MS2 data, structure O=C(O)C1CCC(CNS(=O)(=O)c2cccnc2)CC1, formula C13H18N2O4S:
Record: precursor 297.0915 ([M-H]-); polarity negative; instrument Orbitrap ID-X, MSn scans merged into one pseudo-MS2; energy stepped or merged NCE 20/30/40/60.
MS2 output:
large (30-100%): m/z 93.046 157.008 [C5H5N2O2S-]
medium (5-30%): m/z 61.971 [NOS-] 63.962 [O2S-] 77.965 [NO2S-] 78.973 [HNO2S-] 79.981 [H2NO2S-] 297.091 [C13H17N2O4S-]
small (0-5%): m/z 66.035 94.030 141.996 [C5H4NO2S-] 154.087 [C8H12NO2-]
